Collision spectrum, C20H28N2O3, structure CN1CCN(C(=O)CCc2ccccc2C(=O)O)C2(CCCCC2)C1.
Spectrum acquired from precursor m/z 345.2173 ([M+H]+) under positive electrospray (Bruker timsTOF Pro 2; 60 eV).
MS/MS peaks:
77.039[10] <C6H5+>,
95.086[8] <C7H11+>,
103.055[68] <C8H7+>,
126.128[7] <C8H16N+>,
130.065[12] <C9H8N+>,
131.050[100] <C9H7O+>,
152.144[5] <C10H18N+>,
158.061[14] <C10H8NO+>,
159.045[6] <C10H7O2+>,
174.092[5] <C11H12NO+>,
202.086[6] <C12H12NO2+>
